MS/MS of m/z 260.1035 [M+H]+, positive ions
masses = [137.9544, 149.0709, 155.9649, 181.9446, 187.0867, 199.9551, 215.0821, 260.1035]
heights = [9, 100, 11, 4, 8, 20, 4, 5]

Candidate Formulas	C7H19Cl2N5O (-1.7 ppm), C13H13N3O3 (+2.1 ppm), C10H14FN3O4 (-2.4 ppm), C11H15F2N3S (+2.9 ppm); 9 CHNOPSFCl formulas within 5 ppm
Formula	C13H13N3O3
Fragments	215.0821 C12H11N2O2+, 187.0867 C11H11N2O+, 149.0709 C8H9N2O+
Rdbe	9
Class	Isoindoles and derivatives / Isoindolines
Groups	lactam, imide, aniline nitrogen, benzene ring
Smiles	Nc1cccc2c1CN(C1CCC(=O)NC1=O)C2=O
Name	Lenalidomide
Instrument	Orbitrap ID-X
Collision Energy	20% (normalized)
